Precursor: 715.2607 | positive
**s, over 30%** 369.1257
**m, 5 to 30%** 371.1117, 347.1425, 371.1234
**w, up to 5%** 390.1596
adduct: [2M+Na]+
formula: C18H22N2O3S
precursor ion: C36H44N4NaO6S2+
rdbe: 9
instrument: Bruker timsTOF Pro 2
collision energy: 20 eV
ccs: 247.5
